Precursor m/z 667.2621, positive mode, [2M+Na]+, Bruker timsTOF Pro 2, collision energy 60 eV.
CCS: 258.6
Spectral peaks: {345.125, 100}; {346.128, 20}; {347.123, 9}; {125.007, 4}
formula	C16H22N2O3S
